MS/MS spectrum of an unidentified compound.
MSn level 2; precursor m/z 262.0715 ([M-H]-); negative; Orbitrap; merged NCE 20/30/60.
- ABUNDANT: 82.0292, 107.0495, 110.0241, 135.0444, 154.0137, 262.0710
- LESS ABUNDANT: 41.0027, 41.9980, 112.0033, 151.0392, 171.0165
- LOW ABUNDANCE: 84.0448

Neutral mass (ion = [M-H]-): 262.0715 + 1.0073 = 263.0788 Da.
8 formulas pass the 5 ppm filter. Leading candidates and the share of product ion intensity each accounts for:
C8H14ClN5O3 +1.0 ppm, 85%
C11H15F2NO2S -1.4 ppm, 100%
C7H14N5O4P +1.7 ppm, 98%
C13H13NO5 -2.3 ppm, 100%
C14H14FNOS +2.9 ppm, 51%
Rather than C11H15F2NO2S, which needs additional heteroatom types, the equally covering C13H13NO5 is selected (-2.3 ppm, RDBE 8).
Working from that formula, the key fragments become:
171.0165 C6H5NO5-, loss of C7H7
154.0137 C6H4NO4-, loss of C7H8O
135.0444 C8H7O2-, loss of C5H5NO3
112.0033 C4H2NO3-, loss of C9H10O2
110.0241 C5H4NO2-, loss of C8H8O3
107.0495 C7H7O-, loss of C6H5NO4
82.0292 C4H4NO-, loss of C9H8O4
41.9980 CNO-, loss of C12H12O4; cyanate
41.0027 C2HO-, loss of C11H11NO4
Fragments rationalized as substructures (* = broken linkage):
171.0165 *OC(=O)N1C(=O)CCC1C(=O)O
154.0137 *C(=O)N1C(=O)CCC1C(=O)O
135.0444 *C(=O)OCc1ccccc1
107.0495 *OCc1ccccc1
With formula C13H13NO5, the structure that explains the spectrum is O=C(O)C1CCC(=O)N1C(=O)OCc1ccccc1.
